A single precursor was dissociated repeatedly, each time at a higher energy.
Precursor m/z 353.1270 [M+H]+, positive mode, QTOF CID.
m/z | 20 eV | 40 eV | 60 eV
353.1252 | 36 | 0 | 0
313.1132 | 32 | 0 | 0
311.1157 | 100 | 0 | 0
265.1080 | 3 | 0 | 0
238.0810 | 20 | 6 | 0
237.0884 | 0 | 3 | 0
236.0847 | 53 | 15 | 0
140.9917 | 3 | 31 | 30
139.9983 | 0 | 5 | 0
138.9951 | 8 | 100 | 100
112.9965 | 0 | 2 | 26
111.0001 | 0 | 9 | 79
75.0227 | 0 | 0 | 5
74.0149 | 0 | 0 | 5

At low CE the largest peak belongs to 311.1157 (C15H20ClN2O3+); by high CE, 138.9951 (C7H4ClO+) is largest.
Question: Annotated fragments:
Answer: 311.1157 C15H20ClN2O3+, 236.0847 C13H15ClNO+, 138.9951 C7H4ClO+, 111.0001 C6H4Cl+
Question: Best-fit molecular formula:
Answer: C17H21ClN2O4
Question: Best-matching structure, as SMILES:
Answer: CC(=O)N(CC(=O)O)C1CCCN(C(=O)c2cccc(Cl)c2)CC1
